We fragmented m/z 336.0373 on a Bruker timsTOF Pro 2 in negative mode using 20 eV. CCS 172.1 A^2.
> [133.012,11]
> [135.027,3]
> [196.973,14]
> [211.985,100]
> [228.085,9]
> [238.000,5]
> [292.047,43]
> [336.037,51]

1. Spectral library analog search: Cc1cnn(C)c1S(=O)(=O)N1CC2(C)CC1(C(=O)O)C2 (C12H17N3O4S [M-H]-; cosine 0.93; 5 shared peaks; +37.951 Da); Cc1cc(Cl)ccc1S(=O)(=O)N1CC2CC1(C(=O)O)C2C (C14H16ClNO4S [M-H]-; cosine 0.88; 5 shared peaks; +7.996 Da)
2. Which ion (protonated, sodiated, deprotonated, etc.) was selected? [M-H]-
3. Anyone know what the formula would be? C15H15NO4S2
4. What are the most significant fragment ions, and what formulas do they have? 292.047 C14H14NO2S2-, 238.000 C10H8NO2S2-, 211.985 C8H6NO2S2-, 196.973 C8H5O2S2-, 135.027 C8H7S-, 133.012 C8H5S-
5. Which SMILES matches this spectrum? c1ccc2scc(S(=O)(=O)N3CC4CC3(C(=O)O)C4C)c2c1
6. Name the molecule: rac-(1R,4S,5S)-2-(1-benzothiophene-3-sulfonyl)-5-methyl-2-azabicyclo[2.1.1]hexane-1-carboxylic acid
